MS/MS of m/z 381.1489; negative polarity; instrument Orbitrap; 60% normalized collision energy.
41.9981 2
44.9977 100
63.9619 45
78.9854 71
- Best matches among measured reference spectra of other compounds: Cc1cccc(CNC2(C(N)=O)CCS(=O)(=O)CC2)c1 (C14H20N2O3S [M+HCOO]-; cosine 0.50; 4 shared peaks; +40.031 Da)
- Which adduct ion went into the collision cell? [M+HCOO]-
- Mass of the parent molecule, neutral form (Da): 336.1508
- Formulas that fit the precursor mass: C17H24N2O3S (-0.2 ppm), C20H20F4 (+1.7 ppm), C10H24N8OS2 (-2.2 ppm), C12H19F3N6O2 (-4.3 ppm); 23 CHNOPSFCl formulas within 5 ppm
- Neutral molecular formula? C17H24N2O3S
- Annotate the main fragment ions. 78.9854 CH3O2S-; 63.9619 O2S-
- Propose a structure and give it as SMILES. O=C(NC1CCS(=O)(=O)C1)N1CCC(Cc2ccccc2)CC1
